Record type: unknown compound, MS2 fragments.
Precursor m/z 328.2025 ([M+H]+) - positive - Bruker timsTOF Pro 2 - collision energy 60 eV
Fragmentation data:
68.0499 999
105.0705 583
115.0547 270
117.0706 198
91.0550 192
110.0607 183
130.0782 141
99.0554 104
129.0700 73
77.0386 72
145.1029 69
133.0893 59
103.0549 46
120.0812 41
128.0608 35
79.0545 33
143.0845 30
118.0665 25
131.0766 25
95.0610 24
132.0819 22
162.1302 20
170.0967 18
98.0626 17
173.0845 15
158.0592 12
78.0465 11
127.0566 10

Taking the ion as [M+H]+, the neutral mass is 328.2025 - 1.0073 = 327.1952 Da.
Of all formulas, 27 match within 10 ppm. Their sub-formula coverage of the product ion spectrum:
C12H25N9S -0.4 ppm, 90%
C19H25N3O2 +1.7 ppm, 96%
C12H22FN9O +6.4 ppm, 96%
C14H23F2N7 -9.4 ppm, 90%
C15H21N9 +9.9 ppm, 90%
Parsimony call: C19H25N3O2 (+1.7 ppm, RDBE 9) beats C12H22FN9O, which covers the fragments equally but needs more heteroatom kinds.
Peak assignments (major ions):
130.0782 C10H10+, loss of C9H16N3O2
129.0700 C10H9+, loss of C9H17N3O2
117.0706 C9H9+, loss of C10H17N3O2
115.0547 C9H7+, loss of C10H19N3O2
110.0607 C6H8NO+, loss of C13H18N2O
105.0705 C8H9+, loss of C11H17N3O2
99.0554 C4H7N2O+, loss of C15H19NO
91.0550 C7H7+, loss of C12H19N3O2
68.0499 C4H6N+, loss of C15H20N2O2
Assigned: 1-[(3,5-dimethyl-1,2-oxazol-4-yl)methyl]-1-methyl-3-{[1-(2-methylphenyl)cyclopropyl]methyl}urea / C19H25N3O2 / c1(C)noc(C)c1CN(C)C(=O)NCC1(c2ccccc2C)CC1
